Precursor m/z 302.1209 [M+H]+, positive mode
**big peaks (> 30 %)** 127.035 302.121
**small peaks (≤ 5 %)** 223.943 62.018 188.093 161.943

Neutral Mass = 301.1139
Formula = C15H13F2N5
Fragments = 127.035 C7H5F2+
Rdbe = 11
Name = 9-cyclopropyl-N-[(2,6-difluorophenyl)methyl]-9H-purin-6-amine
Smiles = Fc1cccc(F)c1CNc1ncnc2c1ncn2C1CC1
Instrument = Orbitrap ID-X
Collision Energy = stepped or merged NCE 20/45/60
